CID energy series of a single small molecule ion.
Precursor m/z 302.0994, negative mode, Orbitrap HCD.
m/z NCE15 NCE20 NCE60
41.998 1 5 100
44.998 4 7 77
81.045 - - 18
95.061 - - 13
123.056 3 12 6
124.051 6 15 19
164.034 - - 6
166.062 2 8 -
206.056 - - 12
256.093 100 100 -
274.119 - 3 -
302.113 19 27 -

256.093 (C10H14N3O5-) is most intense at low collision energy but is overtaken by 41.998 (CNO-) at high collision energy.
adduct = [M+HCOO]-
fragments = 256.093 C10H14N3O5-; 206.056 C9H8N3O3-; 124.051 C5H6N3O-; 123.056 C6H7N2O-; 95.061 C5H7N2-; 81.045 C4H5N2-; 41.998 CNO-
formula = C10H15N3O5
smiles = Cc1cn(C2OC(CO)C(O)C2O)c(=O)nc1N
name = 5-Methylcytidine
